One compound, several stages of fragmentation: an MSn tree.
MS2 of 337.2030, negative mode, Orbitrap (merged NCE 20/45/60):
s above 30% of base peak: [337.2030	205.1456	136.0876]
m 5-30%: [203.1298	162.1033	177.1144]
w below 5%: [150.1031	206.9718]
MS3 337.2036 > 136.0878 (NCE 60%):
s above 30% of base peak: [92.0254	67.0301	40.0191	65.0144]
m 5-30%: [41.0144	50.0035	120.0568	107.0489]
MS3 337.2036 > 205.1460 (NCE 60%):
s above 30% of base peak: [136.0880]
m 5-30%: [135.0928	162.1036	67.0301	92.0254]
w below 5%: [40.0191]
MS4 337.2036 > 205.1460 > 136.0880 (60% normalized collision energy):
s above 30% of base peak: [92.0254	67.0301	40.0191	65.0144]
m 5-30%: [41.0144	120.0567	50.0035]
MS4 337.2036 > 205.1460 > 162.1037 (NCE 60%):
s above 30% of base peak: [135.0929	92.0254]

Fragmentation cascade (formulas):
C20H25N4O- -(C13H15NO)-> C7H10N3-
C20H25N4O- -(C9H8O)-> C11H17N4- -(C4H7N)-> C7H10N3-
C20H25N4O- -(C9H8O)-> C11H17N4- -(C2H5N)-> C9H12N3-
ADDUCT	[M-H]-
FORMULA	C20H26N4O
SMILES	C1CN(C(=O)CCc2ccccc2)CC1Nc1ccnc(C(C)C)n1
